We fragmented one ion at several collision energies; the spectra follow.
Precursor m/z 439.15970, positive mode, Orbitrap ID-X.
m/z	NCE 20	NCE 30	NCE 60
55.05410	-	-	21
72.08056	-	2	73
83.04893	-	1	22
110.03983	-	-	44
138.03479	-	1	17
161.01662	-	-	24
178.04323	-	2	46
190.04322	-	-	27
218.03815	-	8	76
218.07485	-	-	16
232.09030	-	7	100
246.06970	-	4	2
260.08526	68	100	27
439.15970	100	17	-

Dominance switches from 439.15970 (C23H24FN4O2S+) to 232.09030 (C12H14N3S+) across the collision energy range.
Adduct	[M+H]+
Fragments	260.08526 C13H14N3OS+, 232.09030 C12H14N3S+, 218.07485 C11H12N3S+, 218.03815 C10H8N3OS+, 190.04322 C9H8N3S+, 138.03479 C7H5FNO+, 110.03983 C6H5FN+, 83.04893 C5H7O+
Formula	C23H23FN4O2S
Smiles	CCC(SC1=Nc2ccccc2C2=NC(C(C)C)C(=O)N12)C(=O)Nc1ccc(F)cc1
